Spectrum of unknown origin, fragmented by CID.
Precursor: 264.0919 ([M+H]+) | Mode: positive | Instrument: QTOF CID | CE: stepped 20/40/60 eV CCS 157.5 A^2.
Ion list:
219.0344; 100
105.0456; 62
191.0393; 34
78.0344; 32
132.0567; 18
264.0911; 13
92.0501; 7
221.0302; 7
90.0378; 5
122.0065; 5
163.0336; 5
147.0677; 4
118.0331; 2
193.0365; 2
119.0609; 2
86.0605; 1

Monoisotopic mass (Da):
263.0841
What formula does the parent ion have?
C11H14N5OS+
What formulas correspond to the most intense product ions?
219.0344 C9H7N4OS+, 191.0393 C8H7N4S+, 78.0344 C5H4N+
What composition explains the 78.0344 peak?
C5H4N+
What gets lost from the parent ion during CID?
C2H7N (dimethylamine or ethylamine) to 219.0344
Give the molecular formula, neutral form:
C11H13N5OS
Rings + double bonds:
8
Functional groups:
amide; thioether; pyridine
Elucidated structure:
CN(C)C(=O)CSc1n[nH]c(-c2ccccn2)n1
